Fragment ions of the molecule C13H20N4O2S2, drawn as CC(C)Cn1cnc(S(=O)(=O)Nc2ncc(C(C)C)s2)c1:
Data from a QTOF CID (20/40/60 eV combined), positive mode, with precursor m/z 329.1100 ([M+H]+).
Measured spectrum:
100.0224,7.1%
127.0333,57.8%
141.0492,4.0%
142.0566,12.6%
171.0595,5.7%
187.0544,11.4%
265.1490,2.1%
329.1106,100.0%
